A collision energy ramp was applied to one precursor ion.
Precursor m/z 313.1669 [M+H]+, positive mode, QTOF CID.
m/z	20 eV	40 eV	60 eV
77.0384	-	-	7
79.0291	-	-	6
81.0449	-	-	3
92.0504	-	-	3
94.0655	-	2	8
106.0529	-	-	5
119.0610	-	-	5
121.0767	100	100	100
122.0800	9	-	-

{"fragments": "121.0767 C7H9N2+", "formula": "C17H20N4O2", "smiles": "COCCc1ccc2oc(NCc3cnn4c3CCC4)nc2c1"}
